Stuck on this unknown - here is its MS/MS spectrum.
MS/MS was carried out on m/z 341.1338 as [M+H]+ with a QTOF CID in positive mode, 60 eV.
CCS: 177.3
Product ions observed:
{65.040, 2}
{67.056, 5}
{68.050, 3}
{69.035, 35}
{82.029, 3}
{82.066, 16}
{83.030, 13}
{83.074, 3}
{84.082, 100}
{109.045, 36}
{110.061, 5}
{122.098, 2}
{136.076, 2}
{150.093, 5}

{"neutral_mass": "340.1257", "precursor_ion": "C16H22FN2O3S+", "fragments": "109.045 C7H6F+, 84.082 C5H10N+, 69.035 C4H5O+", "diagnostic_ions": "109.045 = fluorobenzyl; 84.082 = tetrahydropyridinium (piperidine type)", "formula": "C16H21FN2O3S", "rdbe": "7", "groups": "amide; sulfonamide; benzene ring; piperidine; aryl fluoride", "smiles": "Cc1cc(F)cc(S(=O)(=O)NC2CCN(C(=O)C3CC3)CC2)c1"}
